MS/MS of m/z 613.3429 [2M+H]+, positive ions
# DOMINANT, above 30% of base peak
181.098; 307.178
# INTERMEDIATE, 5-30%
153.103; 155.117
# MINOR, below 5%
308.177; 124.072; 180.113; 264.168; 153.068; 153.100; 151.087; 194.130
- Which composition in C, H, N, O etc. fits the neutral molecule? C15H22N4O3
- Which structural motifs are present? lactam; urea; piperidine
- Candidate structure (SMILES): c1(NC(=O)N2CCCC3C(=O)N(C)CC32)c(C)noc1CC
- MS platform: Bruker timsTOF Pro 2
- Collision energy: 40 eV
- CCS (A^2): 244.4
